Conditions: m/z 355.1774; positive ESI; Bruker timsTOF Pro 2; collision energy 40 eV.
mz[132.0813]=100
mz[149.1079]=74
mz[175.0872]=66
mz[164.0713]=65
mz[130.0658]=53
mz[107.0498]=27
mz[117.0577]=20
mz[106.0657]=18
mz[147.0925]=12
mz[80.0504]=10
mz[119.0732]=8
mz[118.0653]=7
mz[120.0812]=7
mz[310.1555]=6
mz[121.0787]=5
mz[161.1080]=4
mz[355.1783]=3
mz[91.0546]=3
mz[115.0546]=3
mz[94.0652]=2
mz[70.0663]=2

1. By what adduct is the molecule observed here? [M+H]+
2. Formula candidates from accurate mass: C19H22N4O3 (+2.6 ppm), C18H26O7 (+6.4 ppm), C16H23F5N2O (-8.3 ppm); 50 CHNOPSFCl formulas within 10 ppm
3. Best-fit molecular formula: C19H22N4O3
4. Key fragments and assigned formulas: 175.0872 C10H11N2O+; 149.1079 C9H13N2+; 132.0813 C9H10N+
5. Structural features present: amide, urea, benzene ring, pyridine, pyrrolidine
6. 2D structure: NC(=O)COc1cccc(CNC(=O)N2CCCC2c2cccnc2)c1
